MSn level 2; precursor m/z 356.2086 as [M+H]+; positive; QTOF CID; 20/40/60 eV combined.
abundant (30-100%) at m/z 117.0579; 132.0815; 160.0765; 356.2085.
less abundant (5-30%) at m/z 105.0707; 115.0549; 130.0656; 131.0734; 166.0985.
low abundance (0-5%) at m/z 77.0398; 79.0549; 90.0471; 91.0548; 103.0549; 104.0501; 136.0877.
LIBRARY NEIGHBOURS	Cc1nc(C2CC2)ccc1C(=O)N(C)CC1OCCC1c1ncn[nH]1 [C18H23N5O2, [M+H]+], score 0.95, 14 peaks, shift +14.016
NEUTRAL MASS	355.2008
CANDIDATE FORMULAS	C11H27ClFN9O (+0.6 ppm), C19H25N5O2 (+1.4 ppm), C14H26ClN9 (+3.8 ppm), C14H31FN3O4P (-6.5 ppm), C16H35ClNO3P (-8.4 ppm); 34 CHNOPSFCl formulas within 10 ppm
FORMULA	C19H25N5O2
PRECURSOR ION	C19H26N5O2+
SMILES	Cc1n[nH]c(C2CCOC2CN(C)C(=O)c2ccc(C3CC3)nc2C)n1
